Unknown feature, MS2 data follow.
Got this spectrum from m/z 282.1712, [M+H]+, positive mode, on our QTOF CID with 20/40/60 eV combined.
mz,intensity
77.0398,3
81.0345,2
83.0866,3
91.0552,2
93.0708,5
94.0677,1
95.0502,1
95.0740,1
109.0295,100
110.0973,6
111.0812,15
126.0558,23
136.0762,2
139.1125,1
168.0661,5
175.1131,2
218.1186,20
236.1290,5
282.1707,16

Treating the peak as [M+H]+ leaves a neutral of 282.1712 - 1.0073 = 281.1639 Da.
Against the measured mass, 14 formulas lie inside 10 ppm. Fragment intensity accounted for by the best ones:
C8H23N7O2S +1.9 ppm, 30%
C15H23NO4 +4.3 ppm, 89%
C13H20FN5O -4.5 ppm, 44%
C9H24N5O3P +8.0 ppm, 29%
The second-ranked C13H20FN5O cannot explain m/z 109.0295, whereas C15H23NO4 assigns it as C6H5O2+.
The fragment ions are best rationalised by C15H23NO4 (delta +4.3 ppm, RDBE 5).
Explained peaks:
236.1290 C13H18NO3+, loss of ethanol (C2H6O)
218.1186 C13H16NO2+, loss of C2H8O2
168.0661 C8H10NO3+, loss of C7H14O
126.0558 C6H8NO2+, loss of C9H16O2
111.0812 C7H11O+, loss of C8H13NO3
110.0973 C7H12N+, loss of C8H12O4
109.0295 C6H5O2+, loss of C9H19NO2
93.0708 C7H9+, loss of C8H15NO4
Q: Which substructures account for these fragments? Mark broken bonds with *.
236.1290 *C1CC(CO)(NC(=O)c2occc2C)C1(C)C
218.1186 *CC1(NC(=O)c2occc2C)CC(*)C1(C)C
168.0661 *C(*)(CO)NC(=O)c1occc1C
126.0558 *NC(=O)c1occc1C
Best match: CCOC1CC(CO)(NC(=O)c2occc2C)C1(C)C [C15H23NO4]
